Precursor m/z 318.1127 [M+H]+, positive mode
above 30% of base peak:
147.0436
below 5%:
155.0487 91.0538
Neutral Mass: 317.1052
Candidate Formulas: C20H15NO3 (+0.7 ppm), C12H25ClFNOS2 (+1.3 ppm), C12H19N3O5S (+2.8 ppm), C11H24ClNO5S (-3.0 ppm), C15H15F4NO2 (+4.8 ppm); 28 CHNOPSFCl formulas within 5 ppm
Formula: C20H15NO3
Instrument: Orbitrap ID-X
Collision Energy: NCE 30
